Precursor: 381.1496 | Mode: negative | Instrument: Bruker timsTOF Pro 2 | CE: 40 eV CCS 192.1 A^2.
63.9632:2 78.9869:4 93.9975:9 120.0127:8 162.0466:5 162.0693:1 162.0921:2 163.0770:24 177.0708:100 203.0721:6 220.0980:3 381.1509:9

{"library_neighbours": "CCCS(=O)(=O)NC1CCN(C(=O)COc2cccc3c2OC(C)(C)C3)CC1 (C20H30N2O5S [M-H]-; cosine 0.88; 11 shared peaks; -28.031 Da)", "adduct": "[M-H]-", "formula": "C18H26N2O5S", "precursor_ion": "C18H25N2O5S-", "fragments": "203.0721 C12H11O3-; 163.0770 C10H11O2-; 162.0466 C5H10N2O2S-; 120.0127 C3H6NO2S-; 93.9975 CH4NO2S-", "smiles": "O(CC(=O)N1CCC(NS(C)(=O)=O)CC1)c1cccc2c1OC(C)(C)C2"}
